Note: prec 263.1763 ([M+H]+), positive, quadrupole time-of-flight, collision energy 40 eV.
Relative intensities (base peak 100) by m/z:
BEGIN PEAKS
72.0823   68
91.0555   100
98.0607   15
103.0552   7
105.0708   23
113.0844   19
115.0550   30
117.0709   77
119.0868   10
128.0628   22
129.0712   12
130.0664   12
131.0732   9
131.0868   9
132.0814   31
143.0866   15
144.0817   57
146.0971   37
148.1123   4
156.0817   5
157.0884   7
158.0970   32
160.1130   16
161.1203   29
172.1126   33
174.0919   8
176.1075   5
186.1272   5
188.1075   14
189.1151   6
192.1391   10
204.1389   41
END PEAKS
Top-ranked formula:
C15H22N2O2
Functional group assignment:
amide; tertiary amine; benzene ring; morpholine
Annotation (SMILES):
CCN1CCOC(CNC(C)=O)C1c1ccccc1
